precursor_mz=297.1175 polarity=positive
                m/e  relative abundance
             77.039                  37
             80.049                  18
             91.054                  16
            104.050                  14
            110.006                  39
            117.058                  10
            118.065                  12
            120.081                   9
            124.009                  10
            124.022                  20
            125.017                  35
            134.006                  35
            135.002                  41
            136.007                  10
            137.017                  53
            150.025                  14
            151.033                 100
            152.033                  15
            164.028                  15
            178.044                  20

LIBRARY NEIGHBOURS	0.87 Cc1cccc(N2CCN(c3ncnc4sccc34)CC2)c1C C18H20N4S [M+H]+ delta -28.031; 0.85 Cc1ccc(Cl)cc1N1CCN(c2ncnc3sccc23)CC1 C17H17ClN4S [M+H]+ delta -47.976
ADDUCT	[M+H]+
FORMULA	C16H16N4S
FRAGMENTS	137.017 C6H5N2S+, 135.002 C6H3N2S+, 77.039 C6H5+
SMILES	c1ccc(N2CCN(c3ncnc4sccc34)CC2)cc1
INSTRUMENT	Bruker timsTOF Pro 2
COLLISION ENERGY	60 eV
CCS	170.7
